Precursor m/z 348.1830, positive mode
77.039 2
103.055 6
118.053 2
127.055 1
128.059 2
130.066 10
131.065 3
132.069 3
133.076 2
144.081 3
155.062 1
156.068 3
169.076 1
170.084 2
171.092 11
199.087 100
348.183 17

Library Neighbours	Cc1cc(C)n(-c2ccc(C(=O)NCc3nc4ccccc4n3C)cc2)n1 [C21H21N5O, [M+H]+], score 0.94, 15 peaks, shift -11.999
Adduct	[M+H]+
Candidate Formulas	C17H22FN5O2 (-0.1 ppm), C20H21N5O (+3.2 ppm), C15H27FN3O3P (-4.8 ppm), C18H31Cl2NO (-7.3 ppm); 37 CHNOPSFCl formulas within 10 ppm
Formula	C20H21N5O
Smiles	Cc1cc(C)n(-c2ccc(C(=O)N3CCC(c4cnccn4)C3)cc2)n1
Instrument	Bruker timsTOF Pro 2
Collision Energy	20/40/60 eV combined
Ccs	193.6
